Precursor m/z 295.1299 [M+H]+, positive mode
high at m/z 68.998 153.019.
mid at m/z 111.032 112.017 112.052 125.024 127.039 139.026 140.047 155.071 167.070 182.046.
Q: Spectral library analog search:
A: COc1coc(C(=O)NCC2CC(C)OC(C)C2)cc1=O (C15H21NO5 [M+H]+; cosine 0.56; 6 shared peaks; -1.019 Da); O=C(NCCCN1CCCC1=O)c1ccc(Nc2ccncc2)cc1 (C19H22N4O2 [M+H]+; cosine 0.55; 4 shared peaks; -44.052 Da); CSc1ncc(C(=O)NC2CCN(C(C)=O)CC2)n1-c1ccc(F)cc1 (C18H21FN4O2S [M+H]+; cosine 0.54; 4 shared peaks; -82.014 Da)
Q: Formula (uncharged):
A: C14H18N2O5
Q: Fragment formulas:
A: 182.046 C8H8NO4+; 153.019 C7H5O4+; 139.026 C6H5NO3+; 127.039 C6H7O3+; 125.024 C6H5O3+; 112.052 C6H8O2+; 111.032 C5H5NO2+
Q: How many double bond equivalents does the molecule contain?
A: 7
Q: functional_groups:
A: amide; lactam; methoxy
Q: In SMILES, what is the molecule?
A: COc1coc(C(=O)N2CCCNC(=O)C2CC)cc1=O
Q: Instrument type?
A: Bruker timsTOF Pro 2
Q: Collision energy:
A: 60 eV
